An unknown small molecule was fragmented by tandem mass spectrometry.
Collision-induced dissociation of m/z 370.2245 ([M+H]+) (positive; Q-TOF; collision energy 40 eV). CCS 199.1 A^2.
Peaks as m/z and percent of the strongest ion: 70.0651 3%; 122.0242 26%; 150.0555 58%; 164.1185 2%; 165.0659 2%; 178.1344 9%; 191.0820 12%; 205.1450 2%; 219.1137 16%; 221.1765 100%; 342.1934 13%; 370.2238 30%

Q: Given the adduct [M+H]+, what is the neutral mass? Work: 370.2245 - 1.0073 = 369.2172 Da.
Q: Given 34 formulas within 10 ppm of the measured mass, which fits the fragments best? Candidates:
C17H28FN5O3 -1.1 ppm, 100%
C20H27N5O2 +2.0 ppm, 100%
C18H32N3O3P -2.5 ppm, 100%
C15H28ClN9 +4.3 ppm, 100%
NOTE: C20H27N5O2 and C15H28ClN9 tie on coverage -> reporting C20H27N5O2 (+2.0 ppm, RDBE 10)
My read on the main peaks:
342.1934 C18H24N5O2+, loss of ethylene (C2H4)
221.1765 C12H21N4+, loss of C8H7NO2
219.1137 C12H15N2O2+, loss of C8H13N3
191.0820 C10H11N2O2+, loss of C10H17N3
178.1344 C10H16N3+, loss of C10H12N2O2
150.0555 C8H8NO2+, loss of C12H20N4
122.0242 C6H4NO2+, loss of C14H24N4
Confirmed: CCOc1ncccc1C(=O)N1CCN(c2cc(C)nc(C(C)C)n2)CC1 (C20H27N5O2).
